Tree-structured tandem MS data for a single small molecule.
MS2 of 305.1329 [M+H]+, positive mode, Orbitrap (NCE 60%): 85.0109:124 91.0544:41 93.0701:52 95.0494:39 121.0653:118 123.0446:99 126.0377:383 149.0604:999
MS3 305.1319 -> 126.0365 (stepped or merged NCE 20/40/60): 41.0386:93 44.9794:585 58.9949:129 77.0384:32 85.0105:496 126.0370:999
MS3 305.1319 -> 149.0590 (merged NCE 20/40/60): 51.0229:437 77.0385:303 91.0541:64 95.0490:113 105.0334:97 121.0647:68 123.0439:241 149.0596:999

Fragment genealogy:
C16H21N2O2S+ -(C10H13NO2)-> C6H8NS+
C16H21N2O2S+ -(C7H12N2S)-> C9H9O2+
{"formula": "C16H20N2O2S", "smiles": "Cc1nc(C)sc1CN(C)Cc1ccc2c(c1)OCCO2", "name": "[(2,3-dihydro-1,4-benzodioxin-6-yl)methyl][(2,4-dimethyl-1,3-thiazol-5-yl)methyl]methylamine"}
